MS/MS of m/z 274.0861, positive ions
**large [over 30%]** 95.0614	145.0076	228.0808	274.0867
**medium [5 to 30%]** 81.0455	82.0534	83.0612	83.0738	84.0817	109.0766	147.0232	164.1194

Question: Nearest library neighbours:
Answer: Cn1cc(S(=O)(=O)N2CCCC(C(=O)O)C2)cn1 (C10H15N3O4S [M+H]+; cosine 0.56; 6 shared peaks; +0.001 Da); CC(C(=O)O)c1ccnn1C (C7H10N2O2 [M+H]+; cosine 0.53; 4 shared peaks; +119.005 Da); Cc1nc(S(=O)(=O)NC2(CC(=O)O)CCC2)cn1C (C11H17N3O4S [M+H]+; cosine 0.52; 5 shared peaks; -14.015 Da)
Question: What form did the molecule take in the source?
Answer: [M+H]+
Question: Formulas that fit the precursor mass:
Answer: C10H12F5NO2 (0.0 ppm), C10H15N3O4S (+1.8 ppm), C7H16FN3O5S (-2.4 ppm), C11H16FN3S2 (+6.8 ppm); 37 CHNOPSFCl formulas within 10 ppm
Question: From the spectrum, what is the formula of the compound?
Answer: C10H15N3O4S
Question: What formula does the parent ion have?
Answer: C10H16N3O4S+
Question: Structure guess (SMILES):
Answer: CCN(C1(C(=O)O)CC1)S(=O)(=O)c1cnn(C)c1
Question: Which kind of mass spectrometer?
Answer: Bruker timsTOF Pro 2
Question: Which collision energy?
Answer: stepped 20/40/60 eV
Question: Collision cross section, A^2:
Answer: 159.3
